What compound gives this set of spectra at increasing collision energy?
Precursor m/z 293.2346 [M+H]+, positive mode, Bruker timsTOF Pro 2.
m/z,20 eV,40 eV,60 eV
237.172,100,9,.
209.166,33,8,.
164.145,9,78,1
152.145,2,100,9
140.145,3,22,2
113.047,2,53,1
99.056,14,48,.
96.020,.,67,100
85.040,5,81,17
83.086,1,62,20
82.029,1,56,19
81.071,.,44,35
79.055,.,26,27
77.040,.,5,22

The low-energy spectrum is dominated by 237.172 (C12H21N4O+), the high-energy spectrum by 96.020 (C3H2N3O+).
{"formula": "C16H28N4O", "smiles": "CC1(CNC(=O)c2cn(C(C)(C)C)nn2)CCCCCC1"}
